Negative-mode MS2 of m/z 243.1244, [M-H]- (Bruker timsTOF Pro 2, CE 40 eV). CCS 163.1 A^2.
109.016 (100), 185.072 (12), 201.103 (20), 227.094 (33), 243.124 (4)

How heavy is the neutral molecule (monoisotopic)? 244.1324
Which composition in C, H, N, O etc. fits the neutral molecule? C13H16N4O
Canonical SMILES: CC(C)(C)c1ccc(C(=O)Nc2nnc[nH]2)cc1
